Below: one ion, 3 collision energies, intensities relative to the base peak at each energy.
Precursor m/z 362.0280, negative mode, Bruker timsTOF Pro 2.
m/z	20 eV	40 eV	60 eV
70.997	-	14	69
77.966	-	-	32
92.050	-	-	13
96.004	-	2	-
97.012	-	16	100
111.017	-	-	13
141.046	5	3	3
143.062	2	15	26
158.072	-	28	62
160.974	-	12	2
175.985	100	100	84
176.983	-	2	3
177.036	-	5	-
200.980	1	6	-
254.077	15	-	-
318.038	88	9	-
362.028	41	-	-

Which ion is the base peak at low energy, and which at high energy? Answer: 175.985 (C5H6NO2S2-) and 97.012 (C5H5S-), respectively.
Note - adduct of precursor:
[M-H]-
Which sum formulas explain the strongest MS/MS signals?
318.038 C14H12N3O2S2-, 175.985 C5H6NO2S2-, 160.974 C5H5O2S2-, 158.072 C9H8N3-, 143.062 C9H7N2-, 97.012 C5H5S-, 77.966 NO2S-
Best-fit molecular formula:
C15H13N3O4S2
Candidate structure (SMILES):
c1cc(NS(=O)(=O)c2cc(C)c(C(=O)O)s2)nn1-c1ccccc1
